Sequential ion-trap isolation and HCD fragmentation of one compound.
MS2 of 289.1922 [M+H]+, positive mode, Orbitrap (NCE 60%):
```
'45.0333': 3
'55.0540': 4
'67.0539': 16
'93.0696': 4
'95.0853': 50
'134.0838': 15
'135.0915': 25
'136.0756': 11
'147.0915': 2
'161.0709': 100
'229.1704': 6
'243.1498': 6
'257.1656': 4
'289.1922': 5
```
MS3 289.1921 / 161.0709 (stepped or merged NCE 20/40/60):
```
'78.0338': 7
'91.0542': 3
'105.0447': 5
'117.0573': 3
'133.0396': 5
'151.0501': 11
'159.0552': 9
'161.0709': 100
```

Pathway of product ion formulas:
C17H25N2O2+, minus C8H16O gives C9H9N2O+
Q: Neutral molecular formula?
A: C17H24N2O2
Q: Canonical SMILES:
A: COCC1(C(=O)Nc2cnc3c(c2)CCC3)CCCCC1
